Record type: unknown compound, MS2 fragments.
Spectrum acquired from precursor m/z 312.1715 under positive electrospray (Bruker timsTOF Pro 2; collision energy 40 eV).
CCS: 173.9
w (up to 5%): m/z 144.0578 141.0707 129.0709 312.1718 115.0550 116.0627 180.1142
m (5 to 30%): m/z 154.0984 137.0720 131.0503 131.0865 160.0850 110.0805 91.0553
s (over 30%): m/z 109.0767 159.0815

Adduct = [M+H]+
Formula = C18H21N3O2
Smiles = Cc1n[nH]c(C)c1CC(=O)NC(C)c1oc2ccccc2c1C
